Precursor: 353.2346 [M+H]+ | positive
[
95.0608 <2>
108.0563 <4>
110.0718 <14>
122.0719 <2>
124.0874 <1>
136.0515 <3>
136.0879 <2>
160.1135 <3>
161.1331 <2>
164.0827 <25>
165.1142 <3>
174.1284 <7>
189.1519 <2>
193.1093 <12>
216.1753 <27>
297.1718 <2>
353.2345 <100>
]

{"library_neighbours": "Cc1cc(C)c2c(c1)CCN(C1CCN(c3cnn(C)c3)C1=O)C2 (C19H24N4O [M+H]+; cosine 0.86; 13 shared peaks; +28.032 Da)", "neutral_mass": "352.2263", "formula": "C21H28N4O", "fragments": "216.1753 C15H22N+; 164.0827 C8H10N3O+; 110.0718 C5H8N3+", "smiles": "C1Cc2ccc(C(C)(C)C)cc2CN1C1CCN(c2cnn(C)c2)C1=O", "instrument": "Bruker timsTOF Pro 2", "collision_energy": "stepped 20/40/60 eV", "ccs": "198.0"}
